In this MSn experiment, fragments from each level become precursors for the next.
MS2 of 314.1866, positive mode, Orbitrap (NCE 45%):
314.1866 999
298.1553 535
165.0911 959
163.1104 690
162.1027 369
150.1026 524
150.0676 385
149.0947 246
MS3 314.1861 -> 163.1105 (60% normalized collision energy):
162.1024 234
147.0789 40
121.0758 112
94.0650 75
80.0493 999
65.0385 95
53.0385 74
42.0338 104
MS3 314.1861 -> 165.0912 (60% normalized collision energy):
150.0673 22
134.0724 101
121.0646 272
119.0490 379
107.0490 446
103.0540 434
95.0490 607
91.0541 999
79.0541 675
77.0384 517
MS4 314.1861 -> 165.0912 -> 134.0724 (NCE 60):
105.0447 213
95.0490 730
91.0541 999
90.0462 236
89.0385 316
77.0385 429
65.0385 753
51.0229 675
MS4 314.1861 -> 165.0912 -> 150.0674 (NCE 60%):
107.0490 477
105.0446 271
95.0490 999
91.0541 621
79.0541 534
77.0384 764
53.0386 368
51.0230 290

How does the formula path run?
C18H24N3O2+ -(C9H11O2)-> C9H13N3+
C18H24N3O2+ -(C8H11N3)-> C10H13O2+ -(CH3O)-> C9H10O+
C18H24N3O2+ -(C8H11N3)-> C10H13O2+ -(CH3)-> C9H10O2+
- Ion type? [M+H]+
- Provide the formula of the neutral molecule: C18H23N3O2
- Suggested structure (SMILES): COc1ccc(CCNc2nc(C)nc3c2CCC3)cc1OC
- State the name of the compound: N-[2-(3,4-dimethoxyphenyl)ethyl]-2-methyl-5H,6H,7H-cyclopenta[d]pyrimidin-4-amine
